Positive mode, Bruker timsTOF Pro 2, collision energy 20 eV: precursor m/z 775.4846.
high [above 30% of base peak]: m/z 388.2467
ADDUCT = [2M+H]+
FORMULA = C19H29N7O2
